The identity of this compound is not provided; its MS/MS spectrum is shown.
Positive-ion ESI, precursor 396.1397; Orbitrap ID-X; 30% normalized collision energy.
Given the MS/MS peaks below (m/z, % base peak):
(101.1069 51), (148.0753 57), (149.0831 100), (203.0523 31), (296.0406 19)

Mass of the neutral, [M+H]+ basis: 396.1397 - 1.0073 = 395.1324 Da
Formula: C18H25N3O3S2, -3.3 ppm, RDBE 8 (one of 68 candidates at 5 ppm).
Fragment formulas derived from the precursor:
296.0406 C13H14NO3S2+, loss of C5H12N2
149.0831 C9H11NO+, loss of C9H15N2O2S2
148.0753 C9H10NO+, loss of C9H16N2O2S2
101.1069 C5H13N2+, loss of C13H13NO3S2
Possible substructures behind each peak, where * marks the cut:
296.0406 *C(CNS(=O)(=O)c1cccs1)c1ccc(OC)cc1
149.0831 *NCC(*)c1ccc(OC)cc1
148.0753 *NCC(*)c1ccc(OC)cc1
101.1069 *N1CCN(C)CC1
Structure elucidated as COc1ccc(C(CNS(=O)(=O)c2cccs2)N2CCN(C)CC2)cc1; its formula is C18H25N3O3S2.
